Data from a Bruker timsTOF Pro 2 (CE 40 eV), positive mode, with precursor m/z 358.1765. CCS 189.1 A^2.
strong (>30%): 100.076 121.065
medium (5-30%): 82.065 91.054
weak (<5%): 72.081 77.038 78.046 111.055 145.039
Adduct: [M+H]+
Candidate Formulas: C19H23N3O4 (+1.0 ppm), C12H20F5N7 (-2.3 ppm), C19H26ClF2NO (+5.9 ppm), C14H29F2N3OS2 (-7.8 ppm), C16H27N3O4S (-8.4 ppm); 55 CHNOPSFCl formulas within 10 ppm
Formula: C19H23N3O4
Fragments: 121.065 C8H9O+, 111.055 C5H7N2O+, 100.076 C5H10NO+, 91.054 C7H7+, 82.065 C5H8N+, 77.038 C6H5+
Groups: amide; methoxy; benzene ring; morpholine
Smiles: COc1cccc(CC(=O)N2CCOC(C)C2c2nc(C3CC3)no2)c1
Name: 1-[(2R,3S)-3-(3-cyclopropyl-1,2,4-oxadiazol-5-yl)-2-methylmorpholin-4-yl]-2-(3-methoxyphenyl)ethan-1-one
